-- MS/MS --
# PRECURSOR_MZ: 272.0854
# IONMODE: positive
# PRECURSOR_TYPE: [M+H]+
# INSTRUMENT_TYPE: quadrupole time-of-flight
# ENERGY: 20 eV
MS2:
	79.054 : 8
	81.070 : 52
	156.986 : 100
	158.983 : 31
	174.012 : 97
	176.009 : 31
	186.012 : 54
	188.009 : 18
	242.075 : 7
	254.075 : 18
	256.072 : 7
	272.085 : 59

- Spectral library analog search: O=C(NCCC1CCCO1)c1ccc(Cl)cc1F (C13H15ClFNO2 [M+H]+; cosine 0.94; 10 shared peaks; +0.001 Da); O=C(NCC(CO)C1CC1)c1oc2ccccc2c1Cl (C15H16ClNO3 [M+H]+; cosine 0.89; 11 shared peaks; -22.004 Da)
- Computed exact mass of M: 271.0775
- Possible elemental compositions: C13H15ClFNO2 (+2.2 ppm), C6H12ClF2N7O (+7.9 ppm), C14H10FN3O2 (+8.9 ppm); 27 CHNOPSFCl formulas within 10 ppm
- Assigned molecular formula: C13H15ClFNO2
- Annotate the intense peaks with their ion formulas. 186.012 C8H6ClFNO+, 174.012 C7H6ClFNO+, 156.986 C7H3ClFO+
- Report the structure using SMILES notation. O=C(NCCC1CCCO1)c1cc(Cl)ccc1F
